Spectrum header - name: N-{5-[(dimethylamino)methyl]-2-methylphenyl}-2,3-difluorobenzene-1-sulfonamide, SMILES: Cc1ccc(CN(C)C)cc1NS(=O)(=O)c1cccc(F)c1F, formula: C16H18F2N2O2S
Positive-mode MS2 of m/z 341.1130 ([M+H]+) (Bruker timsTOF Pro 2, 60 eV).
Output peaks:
65.0386 4
91.0544 100 C7H7+
104.0497 4 C7H6N+
106.0653 4 C7H8N+
113.0202 12 C6H3F2+
116.0495 2 C8H6N+
117.0574 5 C8H7N+
118.0654 25 C8H8N+
119.0733 42 C8H9N+
141.0263 2
216.0617 3
Collision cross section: 170.9
